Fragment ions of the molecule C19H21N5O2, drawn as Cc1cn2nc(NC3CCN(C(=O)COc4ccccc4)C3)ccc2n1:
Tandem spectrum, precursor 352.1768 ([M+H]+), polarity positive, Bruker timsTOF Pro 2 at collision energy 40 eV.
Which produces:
dominant | 133.0638; 148.0746 [C9H10NO+]; 149.0822 [C7H9N4+]; 187.0981 [C10H11N4+]; 216.1245 [C11H14N5+]
intermediate | 68.0498 [C4H6N+]; 83.0609 [C4H7N2+]; 121.0641; 134.0715 [C7H8N3+]; 173.0822 [C9H9N4+]; 174.0897 [C11H12NO+]; 175.0979 [C9H11N4+]; 199.0977 [C11H11N4+]; 200.1052; 201.1133 [C11H13N4+]; 352.1766 [C19H22N5O2+]
